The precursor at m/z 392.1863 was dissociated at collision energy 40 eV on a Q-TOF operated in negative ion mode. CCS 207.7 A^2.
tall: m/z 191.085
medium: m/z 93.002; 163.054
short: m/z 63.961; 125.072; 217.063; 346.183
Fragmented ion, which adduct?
[M+HCOO]-
Formula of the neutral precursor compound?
C15H29N3O4S
State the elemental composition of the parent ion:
C16H30N3O6S-
Fragmentation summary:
191.085 C7H15N2O2S-; 163.054 C5H11N2O2S-; 93.002 C2H5O2S-
Structural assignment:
CCS(=O)(=O)N1CCC(NC(=O)NC2CCOC(C)(C)C2)CC1
